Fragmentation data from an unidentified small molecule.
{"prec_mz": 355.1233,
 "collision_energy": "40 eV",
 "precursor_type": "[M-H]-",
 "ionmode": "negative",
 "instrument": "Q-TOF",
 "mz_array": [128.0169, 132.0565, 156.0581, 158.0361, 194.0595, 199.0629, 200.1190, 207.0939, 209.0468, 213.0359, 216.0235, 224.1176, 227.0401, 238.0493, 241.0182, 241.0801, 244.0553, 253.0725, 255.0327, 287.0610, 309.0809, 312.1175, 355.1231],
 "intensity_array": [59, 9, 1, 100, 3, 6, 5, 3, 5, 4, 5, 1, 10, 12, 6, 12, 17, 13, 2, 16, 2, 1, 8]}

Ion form [M-H]-; neutral M computed as 355.1233 + 1.0073 = 356.1306.
The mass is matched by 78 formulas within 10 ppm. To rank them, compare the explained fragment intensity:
C18H20N4O2S -0.3 ppm, 98%
C17H22ClFN2O3 +0.8 ppm, 94%
C16H22FN2O4P +1.3 ppm, 94%
Highest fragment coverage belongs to C18H20N4O2S, which deviates by -0.3 ppm and has RDBE 11.
Identify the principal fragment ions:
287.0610 C13H11N4O2S-, loss of C5H8
241.0182 C11H5N4OS-, loss of C7H14O
227.0401 C11H7N4S-, loss of C7H12O2
200.1190 C12H14N3-, loss of C6H5NO2S
158.0361 C8H4N3O-, loss of C10H15NOS
132.0565 C7H6N3-, loss of C11H13NO2S
128.0169 C5H6NOS-, loss of C13H13N3O
Structural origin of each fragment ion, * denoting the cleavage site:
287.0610 *n1c(NC(=O)c2csc(COC)n2)nc2ccccc21
241.0182 *c1nc(C(=O)Nc2nc3ccccc3n2*)cs1
200.1190 *Nc1nc2ccccc2n1C1CCCC1
158.0361 *C(=O)Nc1nc2ccccc2n1*
Record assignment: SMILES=C1CCC(n2c(NC(=O)c3csc(COC)n3)nc3ccccc32)C1; formula=C18H20N4O2S
